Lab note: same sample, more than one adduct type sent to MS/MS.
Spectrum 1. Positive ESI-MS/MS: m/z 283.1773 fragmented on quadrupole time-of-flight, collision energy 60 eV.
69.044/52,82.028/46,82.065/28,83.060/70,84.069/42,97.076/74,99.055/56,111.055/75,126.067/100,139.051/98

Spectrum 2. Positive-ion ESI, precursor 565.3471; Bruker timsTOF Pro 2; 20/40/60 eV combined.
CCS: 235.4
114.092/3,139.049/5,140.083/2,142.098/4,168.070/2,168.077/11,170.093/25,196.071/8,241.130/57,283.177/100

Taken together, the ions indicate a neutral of 282.1700 from 283.1773 as [M+H]+, 282.1699 from 565.3471 as [2M+H]+.
formula	C13H22N4O3
fragments	from the [M+H]+ precursor, 139.051 C6H7N2O2+; 126.067 C5H8N3O+; 111.055 C5H7N2O+; 97.076 C5H9N2+; 83.060 C4H7N2+
name	N-ethyl-6,7-dioxo-N-(propan-2-yl)-octahydro-1H-[1,4]diazino[1,2-a]pyrazine-2-carboxamide
smiles	CCN(C(=O)N1CCN2C(=O)C(=O)NCC2C1)C(C)C
